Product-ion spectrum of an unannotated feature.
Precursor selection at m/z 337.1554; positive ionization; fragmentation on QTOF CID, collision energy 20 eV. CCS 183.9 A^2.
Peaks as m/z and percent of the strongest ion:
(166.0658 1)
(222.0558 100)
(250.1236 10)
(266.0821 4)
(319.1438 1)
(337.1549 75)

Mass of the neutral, [M+H]+ basis: 337.1554 - 1.0073 = 336.1481 Da
10 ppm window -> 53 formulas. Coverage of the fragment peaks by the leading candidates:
C13H20N8OS +0.1 ppm, 100%
C20H20N2O3 +2.2 ppm, 100%
C10H18F2N8O3 +3.4 ppm, 100%
Coverage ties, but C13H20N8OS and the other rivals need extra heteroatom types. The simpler C20H20N2O3 is right (+2.2 ppm; RDBE 12).
Fragment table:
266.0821 C16H12NO3+, loss of C4H9N
222.0558 C14H8NO2+, loss of C6H13NO
Bond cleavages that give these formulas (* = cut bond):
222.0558 *C(=O)c1ccc2noc(-c3ccccc3)c2c1
Best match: CC1(C)CN(C(=O)c2ccc3noc(-c4ccccc4)c3c2)CCO1 [C20H20N2O3]
